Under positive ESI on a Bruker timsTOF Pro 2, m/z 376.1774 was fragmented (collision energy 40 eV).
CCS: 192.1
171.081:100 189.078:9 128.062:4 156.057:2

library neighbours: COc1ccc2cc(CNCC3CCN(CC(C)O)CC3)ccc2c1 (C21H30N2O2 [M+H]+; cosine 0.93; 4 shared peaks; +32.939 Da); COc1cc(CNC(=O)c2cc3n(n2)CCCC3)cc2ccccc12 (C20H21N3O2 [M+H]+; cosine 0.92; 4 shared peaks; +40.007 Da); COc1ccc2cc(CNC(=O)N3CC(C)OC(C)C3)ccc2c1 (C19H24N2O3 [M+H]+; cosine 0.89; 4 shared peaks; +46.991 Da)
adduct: [M+H]+
candidate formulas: C18H30FNO2S2 (-0.2 ppm), C21H21N5O2 (+1.6 ppm), C15H31F2NO3S2 (-3.2 ppm), C20H25NO6 (+5.2 ppm); 72 CHNOPSFCl formulas within 10 ppm
formula: C21H21N5O2
smiles: n1c(-c2cnn(C)c2)c(C(=O)NCc2ccc3cc(OC)ccc3c2)cn1C
